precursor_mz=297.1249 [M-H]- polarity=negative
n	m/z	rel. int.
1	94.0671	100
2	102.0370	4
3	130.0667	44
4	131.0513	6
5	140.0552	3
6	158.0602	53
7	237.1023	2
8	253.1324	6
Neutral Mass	298.1317
Formula	C17H18N2O3
Smiles	n1(C)c(C)ccc1C(=O)N1Cc2ccccc2CC1C(=O)O
Instrument	Bruker timsTOF Pro 2
Collision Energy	40 eV
Ccs	174.3
